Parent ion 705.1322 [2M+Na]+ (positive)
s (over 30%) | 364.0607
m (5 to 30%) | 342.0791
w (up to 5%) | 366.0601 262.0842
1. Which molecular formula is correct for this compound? C13H15F4NO3S
2. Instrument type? Bruker timsTOF Pro 2
3. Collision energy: 40 eV
4. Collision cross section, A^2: 235.1
